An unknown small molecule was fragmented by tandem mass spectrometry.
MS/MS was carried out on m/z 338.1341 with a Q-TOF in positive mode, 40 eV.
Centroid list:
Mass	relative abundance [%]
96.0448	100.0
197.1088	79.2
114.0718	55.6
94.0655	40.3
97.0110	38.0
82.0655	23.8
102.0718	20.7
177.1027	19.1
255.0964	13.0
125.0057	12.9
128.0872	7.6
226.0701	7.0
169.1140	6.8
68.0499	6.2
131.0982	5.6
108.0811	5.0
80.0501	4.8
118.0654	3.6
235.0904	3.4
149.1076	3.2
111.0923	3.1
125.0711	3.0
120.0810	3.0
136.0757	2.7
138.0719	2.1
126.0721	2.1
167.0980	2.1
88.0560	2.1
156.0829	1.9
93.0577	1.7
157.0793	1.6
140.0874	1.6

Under [M+H]+, neutral M equals 338.1341 - 1.0073 = 337.1268 Da.
Accurate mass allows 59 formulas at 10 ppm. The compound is C16H20FN3O2S (+2.4 ppm, 8 rings plus double bonds).
Fragment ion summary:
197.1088 C10H14FN2O+, loss of C6H7NOS
114.0718 C6H9FN+, loss of C10H12N2O2S
97.0110 C5H5S+, loss of C11H16FN3O2
96.0448 C5H6NO+, loss of C11H15FN2OS
94.0655 C6H8N+, loss of C10H13FN2O2S
Correct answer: Cc1cc(CN2CC(F)CC2CNC(=O)Cc2cccs2)on1 with formula C16H20FN3O2S
